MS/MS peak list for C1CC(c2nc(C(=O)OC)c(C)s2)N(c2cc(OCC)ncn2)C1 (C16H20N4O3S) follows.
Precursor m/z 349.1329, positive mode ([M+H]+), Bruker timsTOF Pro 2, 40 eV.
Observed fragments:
95.0249 2
123.0560 3
126.0018 5
164.0827 100
178.0333 15
178.0979 2
192.1140 50
210.0592 2
